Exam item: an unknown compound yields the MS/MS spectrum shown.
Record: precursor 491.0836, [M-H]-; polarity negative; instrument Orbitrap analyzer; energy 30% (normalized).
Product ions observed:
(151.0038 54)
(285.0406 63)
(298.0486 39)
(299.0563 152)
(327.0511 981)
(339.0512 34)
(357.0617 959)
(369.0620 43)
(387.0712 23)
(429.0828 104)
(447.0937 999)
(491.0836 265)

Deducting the [M-H]- adduct from the precursor gives 491.0836 + 1.0073 = 492.0909 Da.
Tolerance 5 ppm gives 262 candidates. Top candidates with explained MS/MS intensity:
C18H17ClN8O7 0.0 ppm, 99%
C17H22F5N2O5PS +0.3 ppm, 100%
C15H20N6O11S -0.4 ppm, 100%
C23H24O8S2 -0.8 ppm, 99%
C22H20O13 +1.0 ppm, 99%
Tied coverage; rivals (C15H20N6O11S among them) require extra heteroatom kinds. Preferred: C22H20O13, +1.0 ppm, RDBE 13.
Interpretation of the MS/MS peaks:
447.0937 C21H19O11-, loss of carbon dioxide (CO2)
429.0828 C21H17O10-, loss of CH2O3
357.0617 C18H13O8-, loss of C4H6O5
327.0511 C17H11O7-, loss of C5H8O6
299.0563 C16H11O6-, loss of C6H8O7
285.0406 C15H9O6-, loss of C7H10O7
151.0038 C7H3O4-, loss of C15H16O9
Identified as Carminic acid (C22H20O13); SMILES: Cc1c(C(=O)O)c(O)cc2c1C(=O)c1c(O)c(C3OC(CO)C(O)C(O)C3O)c(O)c(O)c1C2=O
